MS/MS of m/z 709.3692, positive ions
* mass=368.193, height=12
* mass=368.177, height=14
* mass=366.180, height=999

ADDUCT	[2M+Na]+
FORMULA	C19H25N3O3
INSTRUMENT	Bruker timsTOF Pro 2
COLLISION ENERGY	60 eV
CCS	262.9
